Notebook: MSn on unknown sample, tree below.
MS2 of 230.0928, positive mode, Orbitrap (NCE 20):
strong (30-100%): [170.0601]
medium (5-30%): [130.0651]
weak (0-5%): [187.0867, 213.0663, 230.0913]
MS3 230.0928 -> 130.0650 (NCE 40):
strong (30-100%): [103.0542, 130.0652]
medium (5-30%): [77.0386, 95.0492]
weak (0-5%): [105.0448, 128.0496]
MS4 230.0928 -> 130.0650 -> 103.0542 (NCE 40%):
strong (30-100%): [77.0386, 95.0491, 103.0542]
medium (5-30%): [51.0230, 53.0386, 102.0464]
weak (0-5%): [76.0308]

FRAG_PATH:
C12H12N3O2+ -(C3H4N2O2)-> C9H8N+ -(CHN)-> C8H7+
Ionization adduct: [M+H]+. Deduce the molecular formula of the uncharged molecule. C12H11N3O2. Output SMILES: NC1=NC(=O)C(Cc2c[nH]c3ccccc23)O1. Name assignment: (5R)-2-imino-5-(1H-indol-3-ylmethyl)-5H-1,3-oxazol-4-ol.
